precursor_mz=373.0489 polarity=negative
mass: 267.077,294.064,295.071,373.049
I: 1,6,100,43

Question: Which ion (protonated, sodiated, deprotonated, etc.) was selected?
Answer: [M-H]-
Question: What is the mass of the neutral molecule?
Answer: 374.0573
Question: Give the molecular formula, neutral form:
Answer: C17H14N2O6S
Question: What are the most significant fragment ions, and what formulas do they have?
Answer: 295.071 C16H11N2O4-; 294.064 C16H10N2O4-
Question: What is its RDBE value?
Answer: 12
Question: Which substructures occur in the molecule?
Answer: aniline nitrogen; sulfonamide; benzene ring
Question: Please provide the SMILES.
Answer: CS(=O)(=O)Nc1cc2occ(NC=O)c(=O)c2cc1Oc1ccccc1
Question: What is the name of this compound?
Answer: Iguratimod
Question: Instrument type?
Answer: Orbitrap ID-X
Question: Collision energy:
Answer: NCE 20
